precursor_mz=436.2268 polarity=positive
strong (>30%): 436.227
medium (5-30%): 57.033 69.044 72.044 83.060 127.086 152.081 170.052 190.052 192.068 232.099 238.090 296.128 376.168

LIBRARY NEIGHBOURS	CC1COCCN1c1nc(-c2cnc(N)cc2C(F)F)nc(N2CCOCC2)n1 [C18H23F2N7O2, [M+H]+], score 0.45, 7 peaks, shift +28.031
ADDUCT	[M+H]+
CANDIDATE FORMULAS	C14H35ClFN7O3S (+0.1 ppm), C20H27F2N7O2 (+0.2 ppm), C19H34FN3O5S (-1.8 ppm), C19H31F6NO3 (-3.0 ppm), C27H30FNO3 (-3.3 ppm); 59 CHNOPSFCl formulas within 5 ppm
FORMULA	C20H27F2N7O2
SMILES	c1c(N)ncc(-c2nc(N3CCOCC3C)nc(N3C(C)COCC3C)n2)c1C(F)F
INSTRUMENT	Orbitrap ID-X
COLLISION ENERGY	NCE 60
